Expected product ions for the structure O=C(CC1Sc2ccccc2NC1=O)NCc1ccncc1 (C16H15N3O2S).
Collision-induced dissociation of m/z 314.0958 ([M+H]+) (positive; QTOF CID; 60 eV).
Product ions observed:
strong (>30%): 107.061 136.022
medium (5-30%): 79.042 80.050 92.049 93.057 108.068 109.011 120.045 131.061 150.037 160.022 164.017
weak (<5%): 77.039 104.050 116.050
Ion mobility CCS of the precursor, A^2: 176.0
